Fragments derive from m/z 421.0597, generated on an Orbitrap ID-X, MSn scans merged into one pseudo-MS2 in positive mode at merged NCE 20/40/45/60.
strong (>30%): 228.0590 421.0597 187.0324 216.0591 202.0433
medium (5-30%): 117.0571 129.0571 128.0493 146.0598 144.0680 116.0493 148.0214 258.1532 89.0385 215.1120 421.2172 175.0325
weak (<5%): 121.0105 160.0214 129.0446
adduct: [M+H]+
formula: C18H14F2N4O2S2
smiles: Cc1nn2c(CNS(=O)(=O)c3cc(F)cc(F)c3)c(-c3ccccc3)nc2s1
name: 3,5-DIFLUORO-N-({2-METHYL-6-PHENYLIMIDAZO[2,1-B][1,3,4]THIADIAZOL-5-YL}METHYL)BENZENE-1-SULFONAMIDE
